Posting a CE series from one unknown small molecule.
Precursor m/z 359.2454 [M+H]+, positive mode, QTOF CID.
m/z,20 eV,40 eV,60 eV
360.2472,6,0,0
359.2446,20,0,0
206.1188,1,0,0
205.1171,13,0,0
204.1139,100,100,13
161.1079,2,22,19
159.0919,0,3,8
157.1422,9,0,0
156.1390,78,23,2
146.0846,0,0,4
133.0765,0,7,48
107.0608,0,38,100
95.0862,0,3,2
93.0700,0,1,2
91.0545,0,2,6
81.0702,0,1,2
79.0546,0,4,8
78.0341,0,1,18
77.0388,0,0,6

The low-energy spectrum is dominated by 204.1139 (C11H14N3O+), the high-energy spectrum by 107.0608 (C6H7N2+).
Chemical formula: C20H30N4O2
Please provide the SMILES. C1CCC1C1(COC)CN(C(=O)NC2CCN(c3ccccn3)CC2)C1
